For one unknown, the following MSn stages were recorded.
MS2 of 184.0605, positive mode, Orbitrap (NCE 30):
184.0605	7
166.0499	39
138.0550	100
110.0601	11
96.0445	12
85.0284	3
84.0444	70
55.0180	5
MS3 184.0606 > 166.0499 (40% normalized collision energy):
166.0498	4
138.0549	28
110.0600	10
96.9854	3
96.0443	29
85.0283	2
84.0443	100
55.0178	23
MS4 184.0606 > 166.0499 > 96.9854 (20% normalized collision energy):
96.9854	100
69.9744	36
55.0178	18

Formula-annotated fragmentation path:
C8H10NO4+ -(H2O)-> C8H8NO3+
{"adduct": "[M+H]+", "formula": "C8H9NO4", "smiles": "C(C(=O)O)n1c(C)cc(O)cc1=O"}
